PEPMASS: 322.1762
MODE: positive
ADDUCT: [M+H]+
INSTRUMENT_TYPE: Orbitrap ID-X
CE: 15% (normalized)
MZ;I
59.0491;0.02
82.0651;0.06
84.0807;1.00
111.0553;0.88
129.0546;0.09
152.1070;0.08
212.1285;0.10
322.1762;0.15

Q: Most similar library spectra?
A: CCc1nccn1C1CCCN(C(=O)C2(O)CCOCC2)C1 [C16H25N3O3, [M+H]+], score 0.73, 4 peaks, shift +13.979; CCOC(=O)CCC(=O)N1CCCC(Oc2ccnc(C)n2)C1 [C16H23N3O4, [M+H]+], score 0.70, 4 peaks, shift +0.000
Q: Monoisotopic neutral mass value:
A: 321.1689
Q: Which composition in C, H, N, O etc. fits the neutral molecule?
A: C16H23N3O4
Q: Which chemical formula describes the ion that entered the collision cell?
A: C16H24N3O4+
Q: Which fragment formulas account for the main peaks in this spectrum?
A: 212.1285 C11H18NO3+; 152.1070 C9H14NO+; 129.0546 C6H9O3+; 111.0553 C5H7N2O+; 84.0807 C5H10N+
Q: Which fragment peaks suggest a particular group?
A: 84.0807 = tetrahydropyridinium (piperidine type)
Q: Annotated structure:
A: c1(OC2CCN(C(=O)C(C)(C)OC(C)=O)CC2)ccnc(C)n1
